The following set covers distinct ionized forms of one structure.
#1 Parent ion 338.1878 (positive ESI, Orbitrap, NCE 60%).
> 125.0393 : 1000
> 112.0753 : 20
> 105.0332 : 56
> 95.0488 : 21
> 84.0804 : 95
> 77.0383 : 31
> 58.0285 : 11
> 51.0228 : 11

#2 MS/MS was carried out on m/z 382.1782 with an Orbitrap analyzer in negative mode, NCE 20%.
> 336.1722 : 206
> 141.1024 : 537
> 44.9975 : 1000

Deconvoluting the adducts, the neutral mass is 337.1805 from 338.1878 as [M+H]+; 337.1800 from 382.1782 as [M+HCOO]-.
FORMULA	C17H24FN3O3
FRAGMENTS	from the [M+HCOO]- precursor, 336.1722 C17H23FN3O3-
SMILES	CCOc1ccc(CNC(=O)N2CCCC(C(=O)NC)C2)cc1F
